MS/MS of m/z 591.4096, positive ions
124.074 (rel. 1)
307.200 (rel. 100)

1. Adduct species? [2M+Na]+
2. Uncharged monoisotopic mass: 284.2100
3. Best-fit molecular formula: C15H28N2O3
4. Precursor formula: C30H56N4NaO6+
5. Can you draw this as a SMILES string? CC1CCCCC1OCCNC(=O)N1CCCC(O)C1
6. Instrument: Bruker timsTOF Pro 2
7. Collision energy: 60 eV
8. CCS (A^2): 235.6
